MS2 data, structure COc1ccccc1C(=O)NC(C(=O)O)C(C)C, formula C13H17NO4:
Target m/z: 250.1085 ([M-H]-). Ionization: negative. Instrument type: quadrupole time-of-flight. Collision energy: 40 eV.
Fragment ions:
ABUNDANT	93.034 [C6H5O-] 131.037 [C8H5NO-] 176.072 [C10H10NO2-]
LESS ABUNDANT	77.040 [C6H5-] 121.032 174.056 [C10H8NO2-]
LOW ABUNDANCE	118.031 [C7H4NO-] 119.049 [C8H7O-] 148.041 [C8H6NO2-] 158.061 [C10H8NO-] 250.104
Collision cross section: 160.3
